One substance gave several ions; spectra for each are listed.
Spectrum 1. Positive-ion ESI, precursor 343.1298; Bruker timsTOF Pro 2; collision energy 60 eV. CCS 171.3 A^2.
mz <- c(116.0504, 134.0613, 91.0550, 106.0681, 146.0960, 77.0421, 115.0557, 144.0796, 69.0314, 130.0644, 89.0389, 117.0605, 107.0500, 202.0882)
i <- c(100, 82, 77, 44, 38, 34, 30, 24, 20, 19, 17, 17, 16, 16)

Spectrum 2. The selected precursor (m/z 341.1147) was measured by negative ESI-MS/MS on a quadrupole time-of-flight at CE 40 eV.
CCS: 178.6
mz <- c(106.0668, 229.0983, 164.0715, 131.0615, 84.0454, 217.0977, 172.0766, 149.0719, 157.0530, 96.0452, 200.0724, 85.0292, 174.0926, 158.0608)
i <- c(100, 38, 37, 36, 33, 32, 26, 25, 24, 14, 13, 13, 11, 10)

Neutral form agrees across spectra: 342.1225 from 343.1298 as [M+H]+; 342.1220 from 341.1147 as [M-H]-.
- Chemical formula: C18H18N2O5
- Give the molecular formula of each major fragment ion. from the [M+H]+ precursor, 146.0960 C10H12N+; 134.0613 C8H8NO+; 116.0504 C8H6N+; 106.0681 C7H8N+; 91.0550 C7H7+
- Molecular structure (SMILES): CN(C(=O)C1CC1)c1ccccc1C(=O)NCc1ccc(C(=O)O)o1
